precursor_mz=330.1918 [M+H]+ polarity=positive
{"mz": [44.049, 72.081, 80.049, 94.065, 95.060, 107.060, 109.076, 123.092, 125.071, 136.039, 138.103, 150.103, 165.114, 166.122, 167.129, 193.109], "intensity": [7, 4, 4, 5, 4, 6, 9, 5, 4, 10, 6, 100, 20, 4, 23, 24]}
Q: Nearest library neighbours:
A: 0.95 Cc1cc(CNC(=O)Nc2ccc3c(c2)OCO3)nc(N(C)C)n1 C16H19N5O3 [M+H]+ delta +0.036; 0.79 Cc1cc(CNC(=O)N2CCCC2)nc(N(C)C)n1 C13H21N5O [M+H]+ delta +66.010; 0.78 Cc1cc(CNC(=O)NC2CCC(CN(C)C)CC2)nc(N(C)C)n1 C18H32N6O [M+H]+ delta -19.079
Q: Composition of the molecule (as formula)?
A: C17H23N5O2
Q: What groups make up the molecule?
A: urea, benzene ring, pyrimidine
Q: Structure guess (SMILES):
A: CCOc1ccccc1NC(=O)NCc1cc(C)nc(N(C)C)n1
Q: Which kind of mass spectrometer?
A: Orbitrap ID-X
Q: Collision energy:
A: NCE 60%
